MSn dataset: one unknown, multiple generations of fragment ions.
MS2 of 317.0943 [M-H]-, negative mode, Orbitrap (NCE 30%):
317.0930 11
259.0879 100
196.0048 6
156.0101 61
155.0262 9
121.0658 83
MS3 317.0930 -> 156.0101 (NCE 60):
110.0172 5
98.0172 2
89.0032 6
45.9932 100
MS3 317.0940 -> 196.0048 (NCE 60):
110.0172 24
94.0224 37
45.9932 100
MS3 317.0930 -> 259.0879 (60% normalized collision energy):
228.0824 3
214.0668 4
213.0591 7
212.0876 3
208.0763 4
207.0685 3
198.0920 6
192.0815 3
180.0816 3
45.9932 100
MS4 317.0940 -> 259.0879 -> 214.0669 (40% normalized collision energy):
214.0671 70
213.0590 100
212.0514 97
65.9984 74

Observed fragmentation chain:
C16H14FN2O4- -(C8H11N)-> C8H3FNO4-
C16H14FN2O4- -(C2H2O2)-> C14H12FN2O2- -(CH3NO)-> C13H9FNO-
{"formula": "C16H15FN2O4", "smiles": "CCc1ccc(OCC(=O)Nc2ccc(F)c([N+](=O)[O-])c2)cc1"}
